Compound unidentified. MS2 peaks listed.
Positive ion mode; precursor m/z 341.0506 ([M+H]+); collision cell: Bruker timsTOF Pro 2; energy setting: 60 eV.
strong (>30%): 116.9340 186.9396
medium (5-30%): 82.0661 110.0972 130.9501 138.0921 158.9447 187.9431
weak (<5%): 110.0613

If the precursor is [M+H]+, then M = 341.0506 - 1.0073 = 340.0433 Da.
Allowing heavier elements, C14H17BrN2O3 fits at +3.1 ppm (RDBE 7).
Fragment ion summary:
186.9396 C6H4BrO2+, loss of C8H14N2O
158.9447 C5H4BrO+, loss of C9H14N2O2
138.0921 C8H12NO+, loss of C6H6BrNO2
130.9501 C4H4Br+, loss of C10H14N2O3
116.9340 C3H2Br+, loss of C11H16N2O3
110.0972 C7H12N+, loss of C7H6BrNO3
82.0661 C5H8N+, loss of C9H10BrNO3
Identified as Cc1oc(Br)cc1C(=O)NC1CC2CCCCN2C1=O (molecular formula C14H17BrN2O3).
